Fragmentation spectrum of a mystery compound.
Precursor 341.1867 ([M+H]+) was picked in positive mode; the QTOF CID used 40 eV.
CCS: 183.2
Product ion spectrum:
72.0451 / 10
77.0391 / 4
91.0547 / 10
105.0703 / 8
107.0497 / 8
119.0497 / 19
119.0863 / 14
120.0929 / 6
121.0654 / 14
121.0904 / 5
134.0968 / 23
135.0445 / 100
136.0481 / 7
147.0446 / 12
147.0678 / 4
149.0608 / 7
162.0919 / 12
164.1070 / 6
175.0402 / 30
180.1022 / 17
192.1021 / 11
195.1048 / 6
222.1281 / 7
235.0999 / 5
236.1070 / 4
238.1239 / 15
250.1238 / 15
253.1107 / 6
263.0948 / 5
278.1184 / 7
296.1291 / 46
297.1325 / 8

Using [M+H]+, the arithmetic 341.1867 - 1.0073 gives 340.1794 Da for M.
Filtering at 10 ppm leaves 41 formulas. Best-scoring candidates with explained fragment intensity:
C13H24N8OS +0.1 ppm, 83%
C20H24N2O3 +2.1 ppm, 92%
C14H25N6O2P +5.2 ppm, 88%
C13H21FN8O2 +6.7 ppm, 89%
Equal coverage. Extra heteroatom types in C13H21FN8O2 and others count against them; C20H24N2O3 stands (+2.1 ppm, RDBE 10).
Taking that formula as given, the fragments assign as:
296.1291 C18H18NO3+, loss of dimethylamine or ethylamine (C2H7N)
250.1238 C17H16NO+, loss of C3H9NO2
238.1239 C16H16NO+, loss of C4H9NO2
180.1022 C10H14NO2+, loss of C10H11NO
175.0402 C10H7O3+, loss of C10H18N2
135.0445 C8H7O2+, loss of C12H18N2O
134.0968 C9H12N+, loss of C11H13NO3
121.0654 C8H9O+, loss of C12H16N2O2
119.0497 C8H7O+, loss of C12H18N2O2
Formula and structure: C20H24N2O3; c1c(NC(=O)COc2cc(C(=O)N(C)C)ccc2C)ccc(C)c1C
